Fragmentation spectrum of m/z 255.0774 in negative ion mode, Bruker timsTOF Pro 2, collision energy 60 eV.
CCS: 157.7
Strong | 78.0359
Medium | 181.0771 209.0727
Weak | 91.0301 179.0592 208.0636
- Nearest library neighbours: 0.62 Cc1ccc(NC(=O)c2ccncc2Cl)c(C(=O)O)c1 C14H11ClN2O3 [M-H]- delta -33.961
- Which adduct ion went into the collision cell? [M-H]-
- State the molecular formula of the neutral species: C14H12N2O3
- What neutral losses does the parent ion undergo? CH2O2 (formic acid (or H2O + CO)) to 209.0727
- Name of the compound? 5-methyl-2-(pyridine-3-amido)benzoic acid
- Translate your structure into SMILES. Cc1ccc(NC(=O)c2cccnc2)c(C(=O)O)c1
